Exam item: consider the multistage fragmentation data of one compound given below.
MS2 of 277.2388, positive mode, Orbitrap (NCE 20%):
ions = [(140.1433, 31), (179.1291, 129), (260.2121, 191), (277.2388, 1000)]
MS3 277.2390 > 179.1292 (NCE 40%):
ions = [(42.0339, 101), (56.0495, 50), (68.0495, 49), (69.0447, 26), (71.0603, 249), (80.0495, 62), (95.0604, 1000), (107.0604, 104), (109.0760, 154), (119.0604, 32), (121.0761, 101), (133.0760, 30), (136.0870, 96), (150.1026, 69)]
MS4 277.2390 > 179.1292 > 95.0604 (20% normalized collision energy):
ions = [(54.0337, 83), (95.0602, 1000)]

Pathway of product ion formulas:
C16H29N4+ -(C7H14)-> C9H15N4+ -(C4H8N2)-> C5H7N2+
{"adduct": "[M+H]+", "formula": "C16H28N4", "smiles": "C1(N)CN(CCC(C)(C)C2CC2)CC1c1cnn(C)c1"}
